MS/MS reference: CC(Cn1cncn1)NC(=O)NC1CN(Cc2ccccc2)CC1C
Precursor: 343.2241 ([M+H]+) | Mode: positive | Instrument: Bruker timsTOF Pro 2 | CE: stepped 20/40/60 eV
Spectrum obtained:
91.0546 (I=100)(C7H7+) 125.0716 (I=2)(C6H9N2O+) 127.0972 (I=3)(C5H11N4+) 174.1281 (I=8)(C12H16N+) 191.1548 (I=31)(C12H19N2+) 217.1341 (I=38)(C13H17N2O+) 274.1911 (I=4)(C16H24N3O+) 343.2247 (I=57)(C18H27N6O+)
